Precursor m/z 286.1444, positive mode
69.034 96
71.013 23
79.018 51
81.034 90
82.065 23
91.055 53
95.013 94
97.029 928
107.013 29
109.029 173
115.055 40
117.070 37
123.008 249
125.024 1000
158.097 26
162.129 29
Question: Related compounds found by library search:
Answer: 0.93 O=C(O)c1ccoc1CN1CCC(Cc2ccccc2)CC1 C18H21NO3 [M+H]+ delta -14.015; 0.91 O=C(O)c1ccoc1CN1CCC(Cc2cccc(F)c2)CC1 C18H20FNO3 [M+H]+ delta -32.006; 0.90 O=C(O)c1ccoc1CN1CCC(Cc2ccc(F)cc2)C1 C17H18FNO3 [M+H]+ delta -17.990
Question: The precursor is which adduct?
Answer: [M+H]+
Question: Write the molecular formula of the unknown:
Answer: C17H19NO3
Question: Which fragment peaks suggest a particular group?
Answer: 91.055 = benzyl/tropylium
Question: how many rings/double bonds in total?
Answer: 9
Question: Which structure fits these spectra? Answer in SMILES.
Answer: O=C(O)c1occc1CN1CCC(c2ccccc2)CC1
Question: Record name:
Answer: 3-[(4-phenylpiperidin-1-yl)methyl]furan-2-carboxylic acid
Question: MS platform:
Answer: Bruker timsTOF Pro 2
Question: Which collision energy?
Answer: 60 eV
